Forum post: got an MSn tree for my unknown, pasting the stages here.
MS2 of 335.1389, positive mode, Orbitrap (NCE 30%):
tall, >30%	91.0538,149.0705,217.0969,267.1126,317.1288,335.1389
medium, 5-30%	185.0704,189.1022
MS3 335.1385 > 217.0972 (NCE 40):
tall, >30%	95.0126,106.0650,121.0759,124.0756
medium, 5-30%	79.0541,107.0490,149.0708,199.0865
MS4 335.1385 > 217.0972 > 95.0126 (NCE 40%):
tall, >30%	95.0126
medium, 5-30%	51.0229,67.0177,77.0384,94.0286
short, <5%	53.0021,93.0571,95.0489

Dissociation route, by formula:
C20H19N2O3+ -(C8H6O)-> C12H13N2O2+ -(C7H10N2)-> C5H3O2+
Question: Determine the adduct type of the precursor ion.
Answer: [M+H]+
Question: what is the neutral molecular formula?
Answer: C20H18N2O3
Question: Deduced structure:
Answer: Cc1ccc(NC(=O)c2ccco2)cc1NC(=O)Cc1ccccc1
